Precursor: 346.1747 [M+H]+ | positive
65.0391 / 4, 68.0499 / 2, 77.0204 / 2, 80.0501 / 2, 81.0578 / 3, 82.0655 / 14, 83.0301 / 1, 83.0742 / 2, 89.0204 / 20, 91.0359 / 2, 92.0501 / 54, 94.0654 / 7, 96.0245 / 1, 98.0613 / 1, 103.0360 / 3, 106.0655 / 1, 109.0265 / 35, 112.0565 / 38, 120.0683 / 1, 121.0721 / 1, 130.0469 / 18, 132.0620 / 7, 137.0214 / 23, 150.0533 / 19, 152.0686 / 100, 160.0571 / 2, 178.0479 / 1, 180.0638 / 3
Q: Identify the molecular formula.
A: C16H22F3N3O2
Q: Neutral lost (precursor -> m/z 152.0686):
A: C10H14N2O2
Q: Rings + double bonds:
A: 6
Q: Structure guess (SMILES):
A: COCCN(Cc1cccnc1)C(=O)C1CN(C)CC1C(F)(F)F
Q: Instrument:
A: Bruker timsTOF Pro 2
Q: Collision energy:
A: 60 eV
Q: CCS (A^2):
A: 176.1
